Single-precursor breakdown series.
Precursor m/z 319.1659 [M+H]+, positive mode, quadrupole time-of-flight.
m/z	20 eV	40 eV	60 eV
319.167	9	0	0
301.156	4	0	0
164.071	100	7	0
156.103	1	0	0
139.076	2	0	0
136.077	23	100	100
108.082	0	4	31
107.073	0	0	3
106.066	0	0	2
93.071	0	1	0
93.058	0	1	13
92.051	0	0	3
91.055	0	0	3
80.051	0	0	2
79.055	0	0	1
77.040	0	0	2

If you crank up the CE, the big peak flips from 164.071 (C9H10NO2+) to 136.077 (C8H10NO+).
Fragments: 164.071 C9H10NO2+; 136.077 C8H10NO+; 108.082 C7H10N+; 93.058 C6H7N+
Formula: C17H22N2O4
Smiles: Cc1cc(C)c(CC(=O)NC2CC3CC(C(=O)O)CC32)c(=O)[nH]1
